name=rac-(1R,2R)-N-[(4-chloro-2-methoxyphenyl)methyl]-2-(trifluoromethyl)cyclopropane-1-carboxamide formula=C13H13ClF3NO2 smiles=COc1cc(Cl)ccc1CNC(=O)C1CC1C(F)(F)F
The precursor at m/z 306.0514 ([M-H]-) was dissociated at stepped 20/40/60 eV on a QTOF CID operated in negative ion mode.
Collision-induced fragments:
- 30-100%: 266.039 [C13H10ClFNO2-], 306.052 [C13H12ClF3NO2-]
- 5-30%: 154.007 [C7H5ClNO-], 164.999 [C8H4ClNO-], 231.009, 234.013 [C12H6ClFNO-], 246.033 [C13H9ClNO2-]
- 0-5%: 111.013 [C5H2FNO-], 151.990 [C7H3ClNO-], 180.023, 180.994 [C8H4ClNO2-], 186.011 [C11H5ClN-], 202.006 [C11H5ClNO-], 203.016, 204.022 [C11H7ClNO-], 218.038, 251.016 [C12H7ClFNO2-], 254.019 [C12H7ClF2NO-], 286.046 [C13H11ClF2NO2-], 291.027 [C12H9ClF3NO2-]
Ion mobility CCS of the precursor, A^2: 166.3
